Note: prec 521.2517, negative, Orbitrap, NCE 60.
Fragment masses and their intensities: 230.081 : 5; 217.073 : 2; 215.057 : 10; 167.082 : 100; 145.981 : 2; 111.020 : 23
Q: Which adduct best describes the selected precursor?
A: [M-H]-
Q: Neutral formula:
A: C27H34N6O5
Q: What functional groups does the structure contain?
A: amide; methoxy; carbamate; benzene ring; piperazine; pyrimidine
Q: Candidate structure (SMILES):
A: C(=O)(OCc1ccccc1)N1CCN(c2nc(N)c3cc(OC)c(OC)cc3n2)CC1C(=O)NC(C)(C)C
